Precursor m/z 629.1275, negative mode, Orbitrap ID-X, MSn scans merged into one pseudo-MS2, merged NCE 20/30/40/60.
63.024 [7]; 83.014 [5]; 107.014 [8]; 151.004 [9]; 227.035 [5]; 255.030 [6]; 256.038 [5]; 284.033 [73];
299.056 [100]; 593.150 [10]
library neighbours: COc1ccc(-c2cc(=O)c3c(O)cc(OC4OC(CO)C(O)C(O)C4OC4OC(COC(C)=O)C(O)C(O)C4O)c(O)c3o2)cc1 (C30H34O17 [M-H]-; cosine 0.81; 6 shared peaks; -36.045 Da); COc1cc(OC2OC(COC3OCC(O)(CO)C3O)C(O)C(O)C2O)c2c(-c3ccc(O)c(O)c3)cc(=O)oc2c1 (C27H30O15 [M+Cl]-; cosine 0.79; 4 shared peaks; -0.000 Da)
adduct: [M+Cl]-
neutral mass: 594.1585
candidate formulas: C27H30O15 (-0.6 ppm), C28H28ClF4N4O2P (+1.1 ppm), C38H19FN6O (-3.9 ppm); 454 CHNOPSFCl formulas within 5 ppm
formula: C27H30O15
fragments: 593.150 C27H29O15-, 299.056 C16H11O6-, 284.033 C15H8O6-, 256.038 C14H8O5-, 255.030 C14H7O5-, 151.004 C7H3O4-, 107.014 C6H3O2-, 63.024 C5H3-
class: Phenylpropanoids and polyketides / Flavonoids
np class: Shikimates and Phenylpropanoids / Flavonoids
groups: phenol; alcohol; methoxy; glycoside; benzene ring
name: 3'-Methoxyapiin
smiles: O=c1cc(-c2ccc(O)c(OC)c2)oc2cc(OC3OC(CO)C(O)C(O)C3OC3OCC(O)(CO)C3O)cc(O)c12
reported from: Apium graveolens
